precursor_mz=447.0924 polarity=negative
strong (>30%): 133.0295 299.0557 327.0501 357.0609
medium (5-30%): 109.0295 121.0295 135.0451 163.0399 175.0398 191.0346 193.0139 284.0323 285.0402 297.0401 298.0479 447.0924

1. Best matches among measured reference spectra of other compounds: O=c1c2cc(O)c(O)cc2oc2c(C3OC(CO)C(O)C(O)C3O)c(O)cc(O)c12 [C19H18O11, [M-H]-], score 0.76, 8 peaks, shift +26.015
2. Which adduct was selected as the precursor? [M-H]-
3. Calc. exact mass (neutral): 448.1006
4. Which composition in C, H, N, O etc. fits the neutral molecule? C21H20O11
5. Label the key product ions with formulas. 357.0609 C18H13O8-; 327.0501 C17H11O7-; 299.0557 C16H11O6-; 284.0323 C15H8O6-; 133.0295 C8H5O2-
6. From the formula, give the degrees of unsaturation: 12
7. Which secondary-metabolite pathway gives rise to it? Shikimates and Phenylpropanoids > Flavonoids > Flavones
8. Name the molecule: Orientin
9. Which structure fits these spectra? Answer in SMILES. O=c1cc(-c2ccc(O)c(O)c2)oc2c(C3OC(CO)C(O)C(O)C3O)c(O)cc(O)c12
10. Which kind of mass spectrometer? Orbitrap ID-X, MSn scans merged into one pseudo-MS2
11. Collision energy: NCE 20/30/40/60 merged
